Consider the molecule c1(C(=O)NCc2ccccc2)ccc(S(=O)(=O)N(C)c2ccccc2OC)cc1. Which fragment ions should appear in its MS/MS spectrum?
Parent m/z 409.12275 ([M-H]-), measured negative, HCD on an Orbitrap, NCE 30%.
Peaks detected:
63.96202, 8;
122.02432, 9;
139.99332, 27;
140.03476, 7;
141.00102, 5;
150.01915, 15;
155.01678, 6;
209.08405, 100;
224.10820, 5;
240.10249, 11;
273.04648, 5;
273.08227, 17;
276.06958, 15;
288.06964, 37;
409.12302, 15
